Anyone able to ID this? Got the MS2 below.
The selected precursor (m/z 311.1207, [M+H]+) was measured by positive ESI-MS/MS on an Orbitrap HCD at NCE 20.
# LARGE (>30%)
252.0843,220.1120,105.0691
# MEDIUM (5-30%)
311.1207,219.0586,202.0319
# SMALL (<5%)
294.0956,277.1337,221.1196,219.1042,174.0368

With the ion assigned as [M+H]+, the free molecule has mass 311.1207 - 1.0073 = 310.1134.
Of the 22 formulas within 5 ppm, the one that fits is C18H18N2OS (-1.8 ppm, RDBE 11).
Annotated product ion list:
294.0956 C18H16NOS+, loss of ammonia (H3N)
252.0843 C16H14NS+, loss of C2H5NO
220.1120 C16H14N+, loss of C2H5NOS
219.1042 C16H13N+, loss of C2H6NOS
219.0586 C11H11N2OS+, loss of C7H8
202.0319 C11H8NOS+, loss of C7H11N
In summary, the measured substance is Cc1ccccc1Cn1cc(SCC(N)=O)c2ccccc21, of composition C18H18N2OS.
